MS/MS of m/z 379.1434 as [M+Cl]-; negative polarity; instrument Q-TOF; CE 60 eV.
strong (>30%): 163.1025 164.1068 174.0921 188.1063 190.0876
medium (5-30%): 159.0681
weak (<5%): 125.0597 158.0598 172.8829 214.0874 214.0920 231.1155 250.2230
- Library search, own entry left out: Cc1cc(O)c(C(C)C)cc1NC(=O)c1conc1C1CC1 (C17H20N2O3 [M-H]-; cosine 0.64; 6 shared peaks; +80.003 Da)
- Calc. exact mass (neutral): 344.1736
- Formulas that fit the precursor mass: C12H24N8O2S (-0.9 ppm), C19H24N2O4 (+1.1 ppm), C16H31ClF2OS (-3.6 ppm); 51 CHNOPSFCl formulas within 10 ppm
- Based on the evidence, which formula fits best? C19H24N2O4
- Precursor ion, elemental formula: C19H24ClN2O4-
- Translate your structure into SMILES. CC(C)(C)c1cccc(NC(=O)c2coc(C3CCOCC3)n2)c1O
